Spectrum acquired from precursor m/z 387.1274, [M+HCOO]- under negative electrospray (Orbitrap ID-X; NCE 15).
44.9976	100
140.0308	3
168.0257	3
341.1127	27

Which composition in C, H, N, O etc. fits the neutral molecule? C18H16F2N4O
Candidate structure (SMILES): Cc1cc(NC(=O)NCc2ccc(F)c(F)c2)nn1-c1ccccc1
